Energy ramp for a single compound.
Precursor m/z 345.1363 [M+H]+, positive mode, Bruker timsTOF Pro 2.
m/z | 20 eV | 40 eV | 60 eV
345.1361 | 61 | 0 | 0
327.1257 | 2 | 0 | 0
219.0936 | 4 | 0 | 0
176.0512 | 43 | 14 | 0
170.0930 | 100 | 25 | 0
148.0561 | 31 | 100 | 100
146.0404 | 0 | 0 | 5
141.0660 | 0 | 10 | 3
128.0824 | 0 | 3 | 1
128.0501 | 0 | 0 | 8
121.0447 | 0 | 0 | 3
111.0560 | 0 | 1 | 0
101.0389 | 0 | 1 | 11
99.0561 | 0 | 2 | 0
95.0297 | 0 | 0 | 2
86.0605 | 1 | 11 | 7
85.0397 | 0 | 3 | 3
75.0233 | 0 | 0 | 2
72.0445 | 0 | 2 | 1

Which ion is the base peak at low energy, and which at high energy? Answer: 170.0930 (C7H12N3O2+) and 148.0561 (C9H7FN+), respectively.
- Which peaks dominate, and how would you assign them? 176.0512 C10H7FNO+, 170.0930 C7H12N3O2+, 148.0561 C9H7FN+, 141.0660 C6H9N2O2+, 101.0389 C8H5+, 86.0605 C4H8NO+
- What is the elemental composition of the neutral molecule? C17H17FN4O3
- Please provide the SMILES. O1CCN(C(=O)Cc2c[nH]c3ccc(F)cc23)CC1c1nnc(C)o1
